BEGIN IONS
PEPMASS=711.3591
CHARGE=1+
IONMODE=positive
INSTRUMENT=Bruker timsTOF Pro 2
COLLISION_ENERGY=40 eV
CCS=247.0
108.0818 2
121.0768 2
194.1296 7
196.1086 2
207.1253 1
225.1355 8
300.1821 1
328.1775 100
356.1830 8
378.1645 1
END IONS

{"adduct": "[2M+H]+", "neutral_mass": "355.1757", "formula": "C17H21N7O2", "fragments": "356.1830 C17H22N7O2+; 194.1296 C10H16N3O+", "smiles": "O=C(Cn1nnc(-c2ccccc2)n1)N1CCC(N2CCNC2=O)CC1"}
